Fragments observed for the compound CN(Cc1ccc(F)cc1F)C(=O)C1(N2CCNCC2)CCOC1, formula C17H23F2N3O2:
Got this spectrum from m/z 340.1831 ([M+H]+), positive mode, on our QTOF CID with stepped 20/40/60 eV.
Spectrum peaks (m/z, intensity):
MZ, rel_int %, Annotation
83.0607, 2, C4H7N2+
84.0686, 7, C4H8N2+
99.0922, 5, C5H11N2+
127.0347, 5, C7H5F2+
127.0870, 5, C6H11N2O+
155.1186, 100, C8H15N2O+
340.1839, 7, C17H24F2N3O2+
